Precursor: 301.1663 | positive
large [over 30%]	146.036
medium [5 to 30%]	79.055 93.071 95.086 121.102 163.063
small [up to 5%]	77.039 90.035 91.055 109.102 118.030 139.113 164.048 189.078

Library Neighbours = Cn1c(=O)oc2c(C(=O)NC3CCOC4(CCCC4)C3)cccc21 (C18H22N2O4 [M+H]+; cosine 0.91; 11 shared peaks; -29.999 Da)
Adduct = [M+H]+
Formula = C16H20N4O2
Fragments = 146.036 C7H4N3O+, 95.086 C7H11+, 93.071 C7H9+
Groups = amide; benzene ring
Smiles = O=C(NC1CCOC2(CCCC2)C1)c1cccc2nn[nH]c12
Name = N-{6-oxaspiro[4.5]decan-9-yl}-1H-1,2,3-benzotriazole-7-carboxamide
Instrument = Bruker timsTOF Pro 2
Collision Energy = 40 eV
Ccs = 170.7
